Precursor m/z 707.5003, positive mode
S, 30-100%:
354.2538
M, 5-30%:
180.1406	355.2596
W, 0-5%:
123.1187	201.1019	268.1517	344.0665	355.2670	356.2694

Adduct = [2M+H]+
Neutral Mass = 353.2467
Formula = C22H31N3O
Smiles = C1N(C(=O)c2ccc3c(ccn3CCCN)c2)C2CC(C)(C)CC1(C)C2
Instrument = Bruker timsTOF Pro 2
Collision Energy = 60 eV
